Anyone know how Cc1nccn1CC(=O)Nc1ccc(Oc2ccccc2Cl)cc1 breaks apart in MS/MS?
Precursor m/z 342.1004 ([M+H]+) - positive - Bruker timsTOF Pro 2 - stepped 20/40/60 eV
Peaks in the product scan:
major (above 30% of base peak):
342.1017 [C18H17ClN3O2+]
moderate (5-30%):
83.0611 [C4H7N2+],104.0501 [C7H6N+],133.0527,105.0577 [C7H7N+]
minor (below 5%):
95.0611 [C5H7N2+],232.0531 [C13H11ClNO+],123.0560 [C6H7N2O+],132.0450 [C8H6NO+]
